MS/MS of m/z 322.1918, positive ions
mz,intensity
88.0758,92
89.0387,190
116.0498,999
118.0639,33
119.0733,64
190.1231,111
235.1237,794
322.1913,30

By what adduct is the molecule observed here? [M+H]+. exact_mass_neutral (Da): 321.1841. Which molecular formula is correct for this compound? C20H23N3O. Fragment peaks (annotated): 235.1237 C16H15N2+, 190.1231 C12H16NO+, 116.0498 C8H6N+, 89.0387 C7H5+, 88.0758 C4H10NO+. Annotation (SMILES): c1ccccc1C(CNCc1cccc(C#N)c1)N1CCOCC1. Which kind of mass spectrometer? Bruker timsTOF Pro 2. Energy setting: 20/40/60 eV combined. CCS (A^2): 176.2.
